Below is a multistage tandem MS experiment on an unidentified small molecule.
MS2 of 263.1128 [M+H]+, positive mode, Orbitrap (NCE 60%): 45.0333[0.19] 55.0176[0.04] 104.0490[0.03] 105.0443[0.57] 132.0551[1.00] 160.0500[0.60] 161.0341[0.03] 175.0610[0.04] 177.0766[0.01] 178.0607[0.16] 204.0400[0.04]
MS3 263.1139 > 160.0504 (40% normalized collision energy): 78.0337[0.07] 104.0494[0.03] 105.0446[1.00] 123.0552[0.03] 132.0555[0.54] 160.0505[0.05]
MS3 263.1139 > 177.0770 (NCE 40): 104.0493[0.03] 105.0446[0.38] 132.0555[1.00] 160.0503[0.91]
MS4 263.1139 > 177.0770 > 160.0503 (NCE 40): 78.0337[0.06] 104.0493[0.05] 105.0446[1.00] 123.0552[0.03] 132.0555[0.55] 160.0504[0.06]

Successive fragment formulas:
C12H15N4O3+ -(C4H9NO2)-> C8H6N3O+
C12H15N4O3+ -(C4H6O2)-> C8H9N4O+ -(H3N)-> C8H6N3O+
Anyone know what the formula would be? C12H14N4O3
Q: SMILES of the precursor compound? COCCC(=O)Nc1ccc2[nH]nc(C(N)=O)c2c1
